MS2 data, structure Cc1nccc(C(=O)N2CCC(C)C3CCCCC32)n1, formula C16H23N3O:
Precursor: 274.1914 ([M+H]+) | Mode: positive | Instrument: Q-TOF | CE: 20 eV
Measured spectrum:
81.0706: 26 C6H9+, 93.0457: 3 C5H5N2+, 95.0611: 10 C5H7N2+, 95.0862: 21 C7H11+, 121.0402: 2 C6H5N2O+, 137.1332: 17 C10H17+, 138.0671: 42 C6H8N3O+, 150.0670: 32 C7H8N3O+, 152.1441: 14 C10H18N+, 274.1919: 100 C16H24N3O+
Collision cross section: 161.8
